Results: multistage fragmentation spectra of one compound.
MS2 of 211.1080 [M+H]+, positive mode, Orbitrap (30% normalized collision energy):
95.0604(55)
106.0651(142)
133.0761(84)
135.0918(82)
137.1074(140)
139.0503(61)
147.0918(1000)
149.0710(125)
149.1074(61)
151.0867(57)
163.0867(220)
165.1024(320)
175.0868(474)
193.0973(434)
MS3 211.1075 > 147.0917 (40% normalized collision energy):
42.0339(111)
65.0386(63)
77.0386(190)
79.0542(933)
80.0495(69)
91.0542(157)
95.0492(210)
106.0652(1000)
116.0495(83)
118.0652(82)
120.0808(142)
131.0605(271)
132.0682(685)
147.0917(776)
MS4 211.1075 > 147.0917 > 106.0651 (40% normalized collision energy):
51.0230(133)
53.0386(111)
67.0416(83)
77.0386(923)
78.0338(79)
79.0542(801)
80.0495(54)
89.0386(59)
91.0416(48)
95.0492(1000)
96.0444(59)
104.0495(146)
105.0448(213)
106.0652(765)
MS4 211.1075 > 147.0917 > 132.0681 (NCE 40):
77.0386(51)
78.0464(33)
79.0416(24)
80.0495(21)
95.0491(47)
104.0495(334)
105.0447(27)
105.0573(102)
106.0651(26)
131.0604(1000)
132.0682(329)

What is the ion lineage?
C10H15N2O3+ -(CH4O3)-> C9H11N2+ -(C2H3N)-> C7H8N+
C10H15N2O3+ -(CH4O3)-> C9H11N2+ -(CH3)-> C8H8N2+
1. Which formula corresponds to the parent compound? C10H14N2O3
2. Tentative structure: Cn1cc(C(=O)O)c(C2CCOCC2)n1
3. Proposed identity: 1-methyl-3-(oxan-4-yl)-1H-pyrazole-4-carboxylic acid
